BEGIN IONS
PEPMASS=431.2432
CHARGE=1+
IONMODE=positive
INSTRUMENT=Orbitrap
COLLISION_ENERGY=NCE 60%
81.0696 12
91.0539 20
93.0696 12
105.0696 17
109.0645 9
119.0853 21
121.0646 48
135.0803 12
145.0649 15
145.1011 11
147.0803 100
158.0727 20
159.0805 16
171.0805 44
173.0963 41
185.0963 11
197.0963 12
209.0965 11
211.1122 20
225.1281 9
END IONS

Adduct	[M+H]+
Neutral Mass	430.2355
Formula	C25H34O6
Fragments	211.1122 C15H15O+; 173.0963 C12H13O+; 171.0805 C12H11O+; 158.0727 C11H10O+; 147.0803 C10H11O+; 121.0646 C8H9O+; 119.0853 C9H11+; 91.0539 C7H7+
Class	Steroids and steroid derivatives / Hydroxysteroids
Name	budesonide
Smiles	CCCC1OC2CC3C4CCC5=CC(=O)C=CC5(C)C4C(O)CC3(C)C2(C(=O)CO)O1
